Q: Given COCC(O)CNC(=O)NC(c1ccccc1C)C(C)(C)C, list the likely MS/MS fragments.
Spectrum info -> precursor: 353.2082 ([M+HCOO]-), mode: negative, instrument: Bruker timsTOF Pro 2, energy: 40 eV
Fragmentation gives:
> 104.072,61
> 130.051,100
> 144.069,13
> 187.101,9
> 230.155,9
> 307.200,13
